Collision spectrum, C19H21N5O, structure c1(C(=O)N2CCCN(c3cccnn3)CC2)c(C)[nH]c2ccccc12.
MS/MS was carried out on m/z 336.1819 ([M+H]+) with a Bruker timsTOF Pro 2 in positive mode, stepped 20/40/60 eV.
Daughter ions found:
>30%: 158.061 [C10H8NO+]; 179.130 [C9H15N4+]
5-30%: 103.055; 108.056 [C5H6N3+]; 122.072 [C6H8N3+]; 130.066 [C9H8N+]; 136.087 [C7H10N3+]; 336.183 [C19H22N5O+]
